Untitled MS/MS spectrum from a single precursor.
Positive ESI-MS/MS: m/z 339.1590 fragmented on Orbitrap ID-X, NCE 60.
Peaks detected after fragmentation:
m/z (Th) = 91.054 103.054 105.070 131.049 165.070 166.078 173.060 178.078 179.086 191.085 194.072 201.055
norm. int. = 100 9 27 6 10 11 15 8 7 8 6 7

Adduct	[M+H-H2O]+
Neutral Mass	356.1624
Precursor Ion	C21H23O4+
Fragments	201.055 C12H9O3+, 191.085 C15H11+, 179.086 C14H11+, 178.078 C14H10+, 173.060 C11H9O2+, 105.070 C8H9+, 103.054 C8H7+, 91.054 C7H7+
Formula	C21H24O5
Groups	carboxylic acid; alcohol; methoxy; benzene ring
Smiles	COc1cc(CCc2ccccc2)c(C(=O)O)c2c1CC(C(C)(C)O)O2
